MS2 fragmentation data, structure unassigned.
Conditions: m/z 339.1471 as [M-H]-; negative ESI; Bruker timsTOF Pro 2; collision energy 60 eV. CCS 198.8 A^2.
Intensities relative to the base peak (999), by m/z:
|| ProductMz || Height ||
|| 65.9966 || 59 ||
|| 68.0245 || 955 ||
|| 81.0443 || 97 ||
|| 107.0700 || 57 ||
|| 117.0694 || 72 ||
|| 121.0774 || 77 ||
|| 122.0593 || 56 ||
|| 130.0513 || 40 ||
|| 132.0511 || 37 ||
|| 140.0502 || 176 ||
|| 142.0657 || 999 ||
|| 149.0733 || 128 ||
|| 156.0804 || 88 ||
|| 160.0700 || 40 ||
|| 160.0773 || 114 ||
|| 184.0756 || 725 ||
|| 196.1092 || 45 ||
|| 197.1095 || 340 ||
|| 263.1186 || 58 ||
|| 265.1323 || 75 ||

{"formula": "C18H20N4O3", "smiles": "O=C(NC1CC(C(=O)O)CC1n1ccnn1)c1ccc(C2CC2)cc1"}
